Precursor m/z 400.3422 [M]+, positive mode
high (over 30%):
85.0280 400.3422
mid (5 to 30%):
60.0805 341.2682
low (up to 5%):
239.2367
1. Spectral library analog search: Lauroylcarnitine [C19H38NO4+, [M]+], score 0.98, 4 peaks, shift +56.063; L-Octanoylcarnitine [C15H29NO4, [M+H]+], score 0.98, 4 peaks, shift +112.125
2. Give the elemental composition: C23H46NO4+
3. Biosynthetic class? Fatty acids; Fatty esters
4. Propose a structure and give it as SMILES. CCCCCCCCCCCCCCCC(=O)OC(CC(=O)O)C[N+](C)(C)C
5. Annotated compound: L-Palmitoylcarnitine
6. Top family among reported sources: Hominidae
7. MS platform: Orbitrap ID-X
8. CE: NCE 20%
